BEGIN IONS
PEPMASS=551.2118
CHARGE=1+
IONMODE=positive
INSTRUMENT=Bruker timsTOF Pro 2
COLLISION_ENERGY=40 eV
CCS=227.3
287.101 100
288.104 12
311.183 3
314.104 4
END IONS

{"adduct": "[2M+Na]+", "neutral_mass": "264.1110", "formula": "C13H16N2O4", "fragments": "287.101 C13H16N2NaO4+", "groups": "carboxylic acid; amide; methoxy; pyridine", "smiles": "COc1ncccc1C(=O)NC1CCC(C(=O)O)C1"}
